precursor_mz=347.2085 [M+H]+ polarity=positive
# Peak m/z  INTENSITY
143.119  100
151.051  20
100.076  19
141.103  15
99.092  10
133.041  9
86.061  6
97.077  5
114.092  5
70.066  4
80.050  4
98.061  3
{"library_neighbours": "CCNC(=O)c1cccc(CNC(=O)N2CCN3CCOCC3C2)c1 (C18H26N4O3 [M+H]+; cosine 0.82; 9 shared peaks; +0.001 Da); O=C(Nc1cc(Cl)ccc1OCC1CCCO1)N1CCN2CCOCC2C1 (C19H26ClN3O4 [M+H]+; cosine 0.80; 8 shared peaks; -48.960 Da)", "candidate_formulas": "C18H26N4O3 (+2.1 ppm), C11H23FN10O2 (+6.6 ppm), C14H22N10O (+9.9 ppm); 28 CHNOPSFCl formulas within 10 ppm", "formula": "C18H26N4O3", "fragments": "151.051 C7H7N2O2+; 143.119 C7H15N2O+; 141.103 C7H13N2O+; 100.076 C5H10NO+; 99.092 C5H11N2+", "diagnostic_ions": "100.076 = methylene-morpholinium", "groups": "tertiary amine; urea; pyridine; piperazine; morpholine", "smiles": "C(Oc1cc(CNC(=O)N2CCN3CCOCC3C2)ccn1)C1CC1", "instrument": "Bruker timsTOF Pro 2", "collision_energy": "60 eV", "ccs": "189.3"}
